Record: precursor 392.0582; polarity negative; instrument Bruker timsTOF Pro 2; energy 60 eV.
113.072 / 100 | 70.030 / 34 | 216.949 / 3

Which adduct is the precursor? [M+HCOO]-. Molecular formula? C14H16Cl2FN3O2. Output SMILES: CC(NC(=O)N1CCC(C(N)=O)C1)c1cc(F)c(Cl)cc1Cl.
